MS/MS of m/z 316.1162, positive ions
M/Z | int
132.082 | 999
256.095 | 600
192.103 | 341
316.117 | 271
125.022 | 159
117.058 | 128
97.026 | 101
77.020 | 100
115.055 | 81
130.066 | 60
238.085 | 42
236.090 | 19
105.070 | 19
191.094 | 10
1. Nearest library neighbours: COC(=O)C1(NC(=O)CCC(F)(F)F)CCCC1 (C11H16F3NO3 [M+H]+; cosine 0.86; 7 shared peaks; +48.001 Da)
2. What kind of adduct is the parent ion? [M+H]+
3. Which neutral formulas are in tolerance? C15H16F3NO3 (+2.2 ppm), C12H21Cl2F2N3 (+2.7 ppm), C13H13F4N5 (-5.7 ppm), C10H17N7O3S (-7.7 ppm), C13H16ClF2N5 (+8.5 ppm); 50 CHNOPSFCl formulas within 10 ppm
4. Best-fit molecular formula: C15H16F3NO3
5. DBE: 7
6. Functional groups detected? ester; amide; methoxy; benzene ring; trifluoromethyl
7. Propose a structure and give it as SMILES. COC(=O)C1CCN(C(=O)CCC(F)(F)F)c2ccccc21
8. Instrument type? Bruker timsTOF Pro 2
9. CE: stepped 20/40/60 eV
10. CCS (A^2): 162.1
